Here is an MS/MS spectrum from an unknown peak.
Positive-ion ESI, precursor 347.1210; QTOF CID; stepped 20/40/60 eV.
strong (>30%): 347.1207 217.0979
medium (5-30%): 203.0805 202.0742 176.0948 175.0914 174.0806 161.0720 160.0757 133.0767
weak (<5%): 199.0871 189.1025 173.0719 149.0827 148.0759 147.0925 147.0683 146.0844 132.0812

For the [M+H]+ case the neutral comes to 347.1210 - 1.0073 = 346.1137 Da.
Accurate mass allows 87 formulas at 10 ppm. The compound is C18H16F2N2O3 (+2.4 ppm, 11 rings plus double bonds).
Top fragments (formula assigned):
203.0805 C11H11N2O2+, loss of C7H6F2O
202.0742 C11H10N2O2+, loss of C7H7F2O
189.1025 C11H13N2O+, loss of C7H4F2O2
176.0948 C10H12N2O+, loss of C8H5F2O2
160.0757 C10H10NO+, loss of C8H7F2NO2
Which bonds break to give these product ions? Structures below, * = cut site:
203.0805 *C(=O)Nc1ccc2c(c1)CCC(=O)N2C
202.0742 *C(=O)Nc1ccc2c(c1)CCC(=O)N2C
176.0948 *Nc1ccc2c(c1)CCC(=O)N2C
160.0757 *c1ccc2c(c1)CCC(=O)N2C
Answer: C18H16F2N2O3, CN1C(=O)CCc2cc(NC(=O)COc3ccc(F)cc3F)ccc21
